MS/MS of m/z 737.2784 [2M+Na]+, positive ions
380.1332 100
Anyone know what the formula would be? C17H19N5O4. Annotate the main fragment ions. 380.1332 C17H19N5NaO4+. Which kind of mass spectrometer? Bruker timsTOF Pro 2. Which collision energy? 40 eV. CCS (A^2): 267.9.
